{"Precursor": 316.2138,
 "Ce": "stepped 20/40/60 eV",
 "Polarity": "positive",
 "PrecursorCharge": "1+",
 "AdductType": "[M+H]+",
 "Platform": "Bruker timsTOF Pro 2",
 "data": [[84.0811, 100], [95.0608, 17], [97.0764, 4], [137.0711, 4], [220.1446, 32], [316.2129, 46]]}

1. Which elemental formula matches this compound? C17H25N5O
2. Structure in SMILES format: CCc1nccn1C1CCCN(C(=O)CCc2cnn(C)c2)C1
